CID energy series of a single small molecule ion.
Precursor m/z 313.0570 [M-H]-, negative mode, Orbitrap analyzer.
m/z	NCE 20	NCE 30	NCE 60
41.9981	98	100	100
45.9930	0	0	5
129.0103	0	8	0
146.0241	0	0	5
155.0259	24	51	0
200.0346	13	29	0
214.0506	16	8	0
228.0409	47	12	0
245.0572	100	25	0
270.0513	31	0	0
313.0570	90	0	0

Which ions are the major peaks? 270.0513 C13H8N3O4-; 228.0409 C11H6N3O3-; 41.9981 CNO-
Which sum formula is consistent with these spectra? C14H10N4O5
Name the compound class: Azolidines / Imidazolidines
Elucidated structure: O=C1CN(N=Cc2ccc(-c3ccc([N+](=O)[O-])cc3)o2)C(=O)N1
Name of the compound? dantrolene
